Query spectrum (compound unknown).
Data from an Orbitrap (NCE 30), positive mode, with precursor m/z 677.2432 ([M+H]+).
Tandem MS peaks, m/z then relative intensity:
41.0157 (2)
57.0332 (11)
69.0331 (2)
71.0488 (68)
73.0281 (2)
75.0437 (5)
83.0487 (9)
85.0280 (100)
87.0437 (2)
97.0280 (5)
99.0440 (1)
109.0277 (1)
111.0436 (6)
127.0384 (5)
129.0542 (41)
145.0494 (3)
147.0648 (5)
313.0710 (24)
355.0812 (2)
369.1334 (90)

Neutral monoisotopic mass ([M+H]+): 677.2432 - 1.0073 = 676.2359 Da
569 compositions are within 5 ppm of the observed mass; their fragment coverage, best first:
C36H30F2N8O4 +0.2 ppm, 100%
C38H33F5N2O4 -0.2 ppm, 100%
C33H40O15 -1.2 ppm, 100%
Parsimony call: C33H40O15 (-1.2 ppm, RDBE 14) beats C36H30F2N8O4, which covers the fragments equally but needs more heteroatom kinds.
Can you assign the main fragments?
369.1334 C21H21O6+, loss of C12H20O9
313.0710 C17H13O6+, loss of C16H28O9
129.0542 C6H9O3+, loss of C27H32O12
85.0280 C4H5O2+, loss of C29H36O13
83.0487 C5H7O+, loss of C28H34O14
71.0488 C4H7O+, loss of C29H34O14
57.0332 C3H5O+, loss of C30H36O14
Each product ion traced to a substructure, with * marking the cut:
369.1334 *Oc1c(-c2ccc(OC)cc2)oc2c(CC=C(C)C)c(O)cc(O)c2c1=O
313.0710 *Cc1c(O)cc(O)c2c(=O)c(O*)c(-c3ccc(OC)cc3)oc12
129.0542 *C1OC(C)C(O)C(O)C1*
85.0280 *C(C)C(O)C(*)O
Where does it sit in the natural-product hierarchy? Shikimates and Phenylpropanoids / Flavonoids / Flavonols
Compound: Sagittatoside A. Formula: C33H40O15. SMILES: COc1ccc(-c2oc3c(CC=C(C)C)c(O)cc(O)c3c(=O)c2OC2OC(C)C(O)C(O)C2OC2OC(CO)C(O)C(O)C2O)cc1.
